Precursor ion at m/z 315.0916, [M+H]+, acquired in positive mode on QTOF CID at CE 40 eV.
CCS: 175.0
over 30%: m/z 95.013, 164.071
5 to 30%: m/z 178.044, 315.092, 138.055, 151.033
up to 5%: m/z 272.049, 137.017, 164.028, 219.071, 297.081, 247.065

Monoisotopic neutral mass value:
314.0837
Parent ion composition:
C15H15N4O2S+
Fragment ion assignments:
178.044 C8H8N3S+, 164.071 C9H10NO2+, 138.055 C7H8NO2+, 95.013 C5H3O2+
Annotate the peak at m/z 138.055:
C7H8NO2+
Which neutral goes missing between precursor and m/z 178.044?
C7H7NO2
Formula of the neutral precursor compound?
C15H14N4O2S
Total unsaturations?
11
Substructures:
amide; aniline nitrogen; pyridine; piperazine; furan; thiazole
Structure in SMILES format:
C1CN(c2nc3cccnc3s2)CCN1C(=O)c1ccco1
